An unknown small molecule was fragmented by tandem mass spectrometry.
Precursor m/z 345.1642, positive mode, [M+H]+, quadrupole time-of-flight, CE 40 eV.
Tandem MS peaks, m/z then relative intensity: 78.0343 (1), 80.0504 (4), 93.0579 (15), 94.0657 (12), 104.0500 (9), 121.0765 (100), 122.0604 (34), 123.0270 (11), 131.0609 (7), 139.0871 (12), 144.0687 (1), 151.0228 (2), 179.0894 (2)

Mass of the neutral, [M+H]+ basis: 345.1642 - 1.0073 = 344.1569 Da
Accurate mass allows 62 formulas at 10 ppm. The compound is C19H24N2O2S (+3.1 ppm, 9 rings plus double bonds).
Working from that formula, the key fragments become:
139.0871 C7H11N2O+, loss of C12H14OS
131.0609 C8H7N2+, loss of C11H18O2S
123.0270 C7H7S+, loss of C12H18N2O2
122.0604 C7H8NO+, loss of C12H17NOS
121.0765 C7H9N2+, loss of C12H16O2S
104.0500 C7H6N+, loss of C12H19NO2S
94.0657 C6H8N+, loss of C13H17NO2S
93.0579 C6H7N+, loss of C13H18NO2S
80.0504 C5H6N+, loss of C14H19NO2S
Parts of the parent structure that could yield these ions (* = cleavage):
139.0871 *NC(CO)c1ccccn1
123.0270 *CSc1ccc(*)cc1
122.0604 *C(CO)c1ccccn1
121.0765 *CC(N*)c1ccccn1
Top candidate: 2-[(4-tert-butylphenyl)sulfanyl]-N-[2-hydroxy-1-(pyridin-2-yl)ethyl]acetamide, C19H24N2O2S, SMILES CC(C)(C)c1ccc(SCC(=O)NC(CO)c2ccccn2)cc1
